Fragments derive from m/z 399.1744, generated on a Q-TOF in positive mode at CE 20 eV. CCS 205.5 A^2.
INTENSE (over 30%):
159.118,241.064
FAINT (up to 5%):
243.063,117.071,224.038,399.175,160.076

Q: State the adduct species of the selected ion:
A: [M+H]+
Q: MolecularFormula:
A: C22H26N2O3S
Q: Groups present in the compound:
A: amide; sulfonamide; benzene ring
Q: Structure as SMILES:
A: CC(C)c1ccc2c(c1)C(NC(=O)c1cc3c(c(S(N)(=O)=O)c1)CCC3)CC2
Q: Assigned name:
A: N-[6-(propan-2-yl)-2,3-dihydro-1H-inden-1-yl]-7-sulfamoyl-2,3-dihydro-1H-indene-5-carboxamide
